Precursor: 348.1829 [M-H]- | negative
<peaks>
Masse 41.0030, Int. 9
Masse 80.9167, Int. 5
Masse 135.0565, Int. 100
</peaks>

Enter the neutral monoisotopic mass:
349.1903
Candidate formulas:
C20H23N5O (-0.2 ppm), C12H25ClFN9 (-1.1 ppm), C9H26ClF2N9O (-4.3 ppm); 15 CHNOPSFCl formulas within 5 ppm
Q: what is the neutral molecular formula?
C20H23N5O
Parent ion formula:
C20H22N5O-
What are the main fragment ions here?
135.0565 C7H7N2O-; 41.0030 C2HO-
Which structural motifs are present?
benzene ring, piperidine, imidazole
Candidate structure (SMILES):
c1ccc2[nH]c(N3CCC(COc4ccc(C5CC5)nn4)CC3)nc2c1
MS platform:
Orbitrap ID-X
Collision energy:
60% (normalized)
